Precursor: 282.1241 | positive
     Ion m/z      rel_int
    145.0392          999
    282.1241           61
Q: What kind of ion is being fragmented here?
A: [M+H]+
Q: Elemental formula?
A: C16H15N3O2
Q: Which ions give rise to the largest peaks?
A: 145.0392 C8H5N2O+
Q: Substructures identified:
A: amide, methoxy, benzene ring, pyridine, pyrazole
Q: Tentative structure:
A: c12ccccn1ncc2C(=O)Nc1ccc(C)cc1OC
Q: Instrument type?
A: Orbitrap ID-X
Q: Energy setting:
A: NCE 15
